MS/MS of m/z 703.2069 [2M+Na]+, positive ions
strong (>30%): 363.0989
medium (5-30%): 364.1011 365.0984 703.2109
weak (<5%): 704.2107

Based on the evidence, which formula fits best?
C15H20N2O5S
Instrument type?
Bruker timsTOF Pro 2
Which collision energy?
stepped 20/40/60 eV
Collision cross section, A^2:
241.0
